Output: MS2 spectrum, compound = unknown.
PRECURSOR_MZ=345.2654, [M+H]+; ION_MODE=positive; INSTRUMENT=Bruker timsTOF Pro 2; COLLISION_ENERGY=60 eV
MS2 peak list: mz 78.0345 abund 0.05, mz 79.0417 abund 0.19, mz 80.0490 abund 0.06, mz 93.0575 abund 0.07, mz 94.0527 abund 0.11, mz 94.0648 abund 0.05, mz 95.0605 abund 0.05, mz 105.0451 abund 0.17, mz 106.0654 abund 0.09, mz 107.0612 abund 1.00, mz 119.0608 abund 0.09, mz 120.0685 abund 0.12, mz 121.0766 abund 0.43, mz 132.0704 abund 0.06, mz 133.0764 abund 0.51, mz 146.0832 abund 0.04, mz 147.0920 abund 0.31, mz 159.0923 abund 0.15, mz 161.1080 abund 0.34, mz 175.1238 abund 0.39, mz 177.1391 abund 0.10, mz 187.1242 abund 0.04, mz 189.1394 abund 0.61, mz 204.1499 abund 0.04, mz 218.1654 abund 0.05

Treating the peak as [M+H]+ leaves a neutral of 345.2654 - 1.0073 = 344.2581 Da.
The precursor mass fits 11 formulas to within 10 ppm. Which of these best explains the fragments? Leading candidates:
C20H32N4O +1.5 ppm, 96%
C17H33FN4O2 -1.8 ppm, 11%
C13H29FN10 +6.0 ppm, 45%
Of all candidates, C20H32N4O explains the product ions best (+1.5 ppm, RDBE 7).
The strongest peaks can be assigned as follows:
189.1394 C12H17N2+, loss of C8H16N2O
175.1238 C11H15N2+, loss of C9H18N2O
161.1080 C10H13N2+, loss of C10H20N2O
147.0920 C9H11N2+, loss of C11H22N2O
133.0764 C8H9N2+, loss of C12H24N2O
121.0766 C7H9N2+, loss of C13H24N2O
107.0612 C6H7N2+, loss of C14H26N2O
105.0451 C6H5N2+, loss of C14H28N2O
79.0417 C5H5N+, loss of C15H28N3O
Candidate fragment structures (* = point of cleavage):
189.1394 *CCC1CCN(c2ccncc2)CC1
175.1238 *CC1CCN(c2ccncc2)CC1
161.1080 *C1CCN(c2ccncc2)CC1
147.0920 *CCN(CC*)c1ccncc1
Top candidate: 3-[methyl({2-[1-(pyridin-4-yl)piperidin-4-yl]ethyl})amino]-1-(propan-2-yl)pyrrolidin-2-one, C20H32N4O, SMILES CC(C)N1CCC(N(C)CCC2CCN(c3ccncc3)CC2)C1=O
